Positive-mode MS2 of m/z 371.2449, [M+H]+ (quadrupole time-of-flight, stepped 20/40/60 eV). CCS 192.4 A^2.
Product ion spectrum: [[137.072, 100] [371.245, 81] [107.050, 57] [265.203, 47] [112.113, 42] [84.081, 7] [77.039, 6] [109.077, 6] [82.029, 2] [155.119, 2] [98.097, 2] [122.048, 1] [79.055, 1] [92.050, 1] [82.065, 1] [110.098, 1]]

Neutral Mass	370.2369
Fragments	265.203 C14H25N4O+, 137.072 C7H9N2O+, 112.113 C7H14N+, 107.050 C7H7O+, 84.081 C5H10N+
Diagnostic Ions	107.050 = hydroxybenzyl; 77.039 = phenyl
Formula	C21H30N4O2
Name	3-ethyl-N-[(1-ethylpyrrolidin-2-yl)methyl]-N-[(4-hydroxyphenyl)methyl]-1-methyl-1H-pyrazole-4-carboxamide
Smiles	c1cc(CN(CC2CCCN2CC)C(=O)c2cn(C)nc2CC)ccc1O
